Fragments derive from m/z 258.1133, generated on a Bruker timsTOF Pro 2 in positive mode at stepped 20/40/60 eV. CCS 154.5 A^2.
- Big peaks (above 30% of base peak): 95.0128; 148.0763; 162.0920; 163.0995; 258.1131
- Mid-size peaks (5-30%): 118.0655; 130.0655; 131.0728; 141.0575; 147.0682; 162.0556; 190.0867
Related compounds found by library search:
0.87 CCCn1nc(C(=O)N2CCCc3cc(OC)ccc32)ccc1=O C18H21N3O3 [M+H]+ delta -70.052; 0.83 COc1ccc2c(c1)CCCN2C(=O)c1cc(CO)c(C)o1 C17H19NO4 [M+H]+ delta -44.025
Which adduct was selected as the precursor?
[M+H]+
Neutral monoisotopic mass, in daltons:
257.1052
MolecularFormula:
C15H15NO3
Structure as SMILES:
COc1ccc2c(c1)CCCN2C(=O)c1ccco1
